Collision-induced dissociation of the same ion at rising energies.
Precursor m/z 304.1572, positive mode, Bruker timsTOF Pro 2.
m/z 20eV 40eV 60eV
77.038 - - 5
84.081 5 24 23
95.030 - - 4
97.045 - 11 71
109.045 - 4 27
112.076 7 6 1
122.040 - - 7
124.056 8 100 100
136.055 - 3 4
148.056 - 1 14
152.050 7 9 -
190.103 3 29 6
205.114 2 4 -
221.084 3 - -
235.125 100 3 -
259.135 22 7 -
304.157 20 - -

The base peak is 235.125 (C13H16FN2O+) when the collision energy is low and 124.056 (C7H7FN+) when it is high.
ADDUCT	[M+H]+
FRAGMENTS	259.135 C14H16FN4+, 235.125 C13H16FN2O+, 190.103 C12H13FN+, 148.056 C9H7FN+, 124.056 C7H7FN+, 109.045 C7H6F+, 97.045 C6H6F+, 84.081 C5H10N+
FORMULA	C15H18FN5O
SMILES	NC(=O)C(c1ccc(F)cc1)N1CCCC1Cn1cncn1
